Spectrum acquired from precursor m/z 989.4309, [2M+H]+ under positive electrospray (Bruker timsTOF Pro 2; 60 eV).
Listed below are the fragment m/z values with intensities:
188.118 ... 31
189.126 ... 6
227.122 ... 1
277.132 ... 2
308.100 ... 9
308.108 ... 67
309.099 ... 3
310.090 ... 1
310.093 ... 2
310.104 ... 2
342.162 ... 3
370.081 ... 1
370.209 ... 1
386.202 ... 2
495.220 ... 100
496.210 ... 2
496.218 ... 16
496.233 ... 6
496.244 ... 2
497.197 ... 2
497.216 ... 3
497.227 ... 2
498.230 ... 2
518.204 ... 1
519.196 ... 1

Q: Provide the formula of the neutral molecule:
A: C25H30N6O3S
Q: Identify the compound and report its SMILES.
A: CCn1c(CCC(=O)Nc2cc(C)nn2Cc2ccccc2)nc2cc(S(=O)(=O)N(C)C)ccc21
Q: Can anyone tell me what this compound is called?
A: N-(1-benzyl-3-methyl-1H-pyrazol-5-yl)-3-[5-(dimethylsulfamoyl)-1-ethyl-1H-1,3-benzodiazol-2-yl]propanamide
